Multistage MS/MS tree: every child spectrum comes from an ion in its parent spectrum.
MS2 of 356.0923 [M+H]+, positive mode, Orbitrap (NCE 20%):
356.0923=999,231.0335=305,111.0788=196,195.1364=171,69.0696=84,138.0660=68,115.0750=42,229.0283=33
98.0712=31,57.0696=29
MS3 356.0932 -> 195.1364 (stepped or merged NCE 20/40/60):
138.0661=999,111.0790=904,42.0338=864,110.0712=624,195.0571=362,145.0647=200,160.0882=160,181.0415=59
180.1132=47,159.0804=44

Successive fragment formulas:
C16H20Cl2N3O2+ -(C6H3Cl2O)-> C10H17N3O+
Q: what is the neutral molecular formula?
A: C16H19Cl2N3O2
Q: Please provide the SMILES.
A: Cc1nc(C)n(C(Oc2ccc(Cl)cc2Cl)C(=O)C(C)(C)C)n1
